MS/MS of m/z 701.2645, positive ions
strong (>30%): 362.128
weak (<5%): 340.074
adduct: [2M+Na]+
neutral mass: 339.1383
formula: C19H18FN3O2
fragments: 362.128 C19H18FN3NaO2+
instrument: Bruker timsTOF Pro 2
collision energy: 20 eV
ccs: 258.7
